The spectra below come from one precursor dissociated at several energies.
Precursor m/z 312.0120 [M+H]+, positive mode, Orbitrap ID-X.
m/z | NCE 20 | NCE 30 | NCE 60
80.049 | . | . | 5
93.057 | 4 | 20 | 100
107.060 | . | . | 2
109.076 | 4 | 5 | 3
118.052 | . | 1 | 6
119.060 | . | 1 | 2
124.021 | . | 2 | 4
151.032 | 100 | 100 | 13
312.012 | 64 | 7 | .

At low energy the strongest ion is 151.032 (C7H7N2S+), but at high energy 93.057 (C6H7N+) outgrows it.
Fragment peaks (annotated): 151.032 C7H7N2S+; 93.057 C6H7N+. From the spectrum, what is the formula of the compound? C13H11Cl2N3S. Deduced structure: c1cnccc1CNC(=S)Nc1ccc(Cl)cc1Cl.
